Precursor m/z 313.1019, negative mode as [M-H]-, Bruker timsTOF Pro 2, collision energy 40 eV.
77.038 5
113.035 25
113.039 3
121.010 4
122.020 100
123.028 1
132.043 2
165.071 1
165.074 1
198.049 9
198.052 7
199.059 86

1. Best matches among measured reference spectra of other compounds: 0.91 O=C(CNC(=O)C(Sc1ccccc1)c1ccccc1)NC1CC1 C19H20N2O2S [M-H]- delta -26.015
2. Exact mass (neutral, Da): 314.1089
3. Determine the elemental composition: C17H18N2O2S
4. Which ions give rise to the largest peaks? 199.059 C13H11S-, 122.020 C7H6S-, 113.035 C4H5N2O2-
5. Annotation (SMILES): CC(NC(=O)C(Sc1ccccc1)c1ccccc1)C(N)=O
